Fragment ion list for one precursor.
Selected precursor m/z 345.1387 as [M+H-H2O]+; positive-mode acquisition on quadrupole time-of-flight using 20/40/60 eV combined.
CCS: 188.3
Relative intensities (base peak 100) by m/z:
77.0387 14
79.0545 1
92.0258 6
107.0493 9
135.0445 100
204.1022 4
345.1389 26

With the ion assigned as [M+H-H2O]+, the free molecule has mass 345.1387 + 17.0033 = 362.1420.
formula_candidates=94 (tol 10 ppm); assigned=C17H22N4O3S; error=+2.0 ppm; rdbe=9
Sub-formulas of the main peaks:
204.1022 C12H14NO2+, loss of C5H7N3S
135.0445 C8H7O2+, loss of C9H14N4S
107.0493 C7H7O+, loss of C10H14N4OS
92.0258 C4H2N3+, loss of C13H19NO2S
77.0387 C6H5+, loss of C11H16N4O2S; phenyl
Interpreted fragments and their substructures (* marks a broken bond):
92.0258 *c1cc(N)nc(*)n1
Correct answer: CCOc1ccc(NC(=O)CSc2nc(C)cc(N)n2)cc1OCC with formula C17H22N4O3S
